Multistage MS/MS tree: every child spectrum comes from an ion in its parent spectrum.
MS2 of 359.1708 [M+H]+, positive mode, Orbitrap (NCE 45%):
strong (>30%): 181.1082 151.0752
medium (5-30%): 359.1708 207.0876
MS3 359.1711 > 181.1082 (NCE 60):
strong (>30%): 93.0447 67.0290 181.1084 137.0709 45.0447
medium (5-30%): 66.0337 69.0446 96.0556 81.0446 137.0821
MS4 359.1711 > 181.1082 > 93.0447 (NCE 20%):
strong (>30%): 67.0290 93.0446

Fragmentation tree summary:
C18H23N4O4+ -(C10H10O3)-> C8H13N4O+
{"formula": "C18H22N4O4", "smiles": "COc1ccc(CC(=O)Nc2cc(N3CCOCC3)ncn2)cc1OC"}
